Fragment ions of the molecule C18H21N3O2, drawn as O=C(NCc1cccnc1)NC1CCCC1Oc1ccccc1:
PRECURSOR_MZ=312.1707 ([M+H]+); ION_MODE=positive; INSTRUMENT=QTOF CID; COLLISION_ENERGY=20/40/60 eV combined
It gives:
tall [> 30 %]: m/z 84.081; 93.058; 135.056; 178.123; 312.172
medium [5–30 %]: m/z 67.054; 80.050; 92.050; 107.058; 109.076; 161.096
short [≤ 5 %]: m/z 150.067
